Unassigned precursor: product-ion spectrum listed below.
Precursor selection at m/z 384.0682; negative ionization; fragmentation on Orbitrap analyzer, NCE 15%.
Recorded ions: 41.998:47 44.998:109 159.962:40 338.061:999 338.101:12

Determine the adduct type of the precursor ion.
[M+HCOO]-
Neutral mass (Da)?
339.0696
What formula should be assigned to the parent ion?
C17H19ClNO5S-
Major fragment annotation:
338.061 C16H17ClNO3S-; 41.998 CNO-
Fragment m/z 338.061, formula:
C16H17ClNO3S-
Identify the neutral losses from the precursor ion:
CH2O2 (formic acid from the adduct) to 338.061
Substructure-indicative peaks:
41.998 = cyanate
Which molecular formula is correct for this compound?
C16H18ClNO3S
Unsaturation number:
8
Q: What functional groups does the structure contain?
amide, alcohol, benzene ring, thiophene, aryl chloride
Resolved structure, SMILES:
Cc1ccc(C(CNC(=O)c2ccc(Cl)s2)OCCO)cc1
